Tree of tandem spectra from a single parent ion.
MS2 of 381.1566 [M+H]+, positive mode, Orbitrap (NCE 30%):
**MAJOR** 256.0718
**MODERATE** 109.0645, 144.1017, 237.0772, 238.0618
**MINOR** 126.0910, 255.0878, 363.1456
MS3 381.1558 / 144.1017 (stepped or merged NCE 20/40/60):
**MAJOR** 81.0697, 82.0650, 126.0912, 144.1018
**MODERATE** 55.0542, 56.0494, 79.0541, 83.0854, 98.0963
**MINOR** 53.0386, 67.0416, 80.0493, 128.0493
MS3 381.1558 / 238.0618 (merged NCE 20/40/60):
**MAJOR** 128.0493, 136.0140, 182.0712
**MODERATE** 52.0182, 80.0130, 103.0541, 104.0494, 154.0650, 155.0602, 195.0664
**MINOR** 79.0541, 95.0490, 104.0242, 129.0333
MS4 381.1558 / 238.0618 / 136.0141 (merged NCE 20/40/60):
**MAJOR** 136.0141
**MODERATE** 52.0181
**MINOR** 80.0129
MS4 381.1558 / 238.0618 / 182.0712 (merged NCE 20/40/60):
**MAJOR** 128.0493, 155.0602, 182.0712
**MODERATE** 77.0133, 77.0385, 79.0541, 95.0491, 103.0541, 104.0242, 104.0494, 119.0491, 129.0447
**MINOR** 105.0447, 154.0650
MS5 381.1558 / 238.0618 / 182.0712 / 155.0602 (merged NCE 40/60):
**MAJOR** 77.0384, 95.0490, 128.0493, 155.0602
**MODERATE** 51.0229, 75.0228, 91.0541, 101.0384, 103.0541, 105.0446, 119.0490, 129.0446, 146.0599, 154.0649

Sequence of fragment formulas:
C20H21N4O4+, minus C13H7N3O2 gives C7H14NO2+
C20H21N4O4+, minus C7H13NO2 gives C13H8N3O2+, minus C2O2 gives C11H8N3+, minus CHN gives C10H7N2+
1. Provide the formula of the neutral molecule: C20H20N4O4
2. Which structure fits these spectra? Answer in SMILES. O=C(NC1CCCCC1C(=O)O)c1c[nH]n2c(=O)cc(-c3ccccc3)nc12
